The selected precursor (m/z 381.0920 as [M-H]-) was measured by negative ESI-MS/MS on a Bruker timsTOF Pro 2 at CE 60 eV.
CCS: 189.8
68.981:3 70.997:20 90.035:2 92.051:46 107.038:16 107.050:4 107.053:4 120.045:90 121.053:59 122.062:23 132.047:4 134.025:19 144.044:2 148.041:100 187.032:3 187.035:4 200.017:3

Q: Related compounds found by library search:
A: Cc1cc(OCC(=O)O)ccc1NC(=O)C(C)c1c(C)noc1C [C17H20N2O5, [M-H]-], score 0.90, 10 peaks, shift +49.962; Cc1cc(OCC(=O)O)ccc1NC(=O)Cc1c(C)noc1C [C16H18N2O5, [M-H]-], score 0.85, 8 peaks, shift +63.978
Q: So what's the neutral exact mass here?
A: 382.0987
Q: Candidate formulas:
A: C10H14ClF3N10O (0.0 ppm), C20H18N2O4S (+1.4 ppm), C11H24ClFN2O7S (+4.2 ppm); 170 CHNOPSFCl formulas within 10 ppm
Q: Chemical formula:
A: C20H18N2O4S
Q: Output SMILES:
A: Cc1cc(OCC(=O)O)ccc1NC(=O)Cc1csc(-c2ccccc2)n1
